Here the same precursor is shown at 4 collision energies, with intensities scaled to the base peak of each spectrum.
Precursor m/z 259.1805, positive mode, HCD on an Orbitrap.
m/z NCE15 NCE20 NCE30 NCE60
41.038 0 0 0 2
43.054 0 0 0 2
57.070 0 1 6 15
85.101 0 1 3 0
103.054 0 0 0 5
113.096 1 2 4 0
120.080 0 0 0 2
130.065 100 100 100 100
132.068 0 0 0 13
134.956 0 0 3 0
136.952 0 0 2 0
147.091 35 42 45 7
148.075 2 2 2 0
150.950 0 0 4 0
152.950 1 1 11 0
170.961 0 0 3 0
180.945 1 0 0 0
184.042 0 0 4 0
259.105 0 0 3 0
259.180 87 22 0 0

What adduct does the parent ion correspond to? [M+H]+. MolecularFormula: C16H22N2O. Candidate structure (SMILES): Cc1[nH]c2ccccc2c1NC(=O)CCC(C)(C)C.
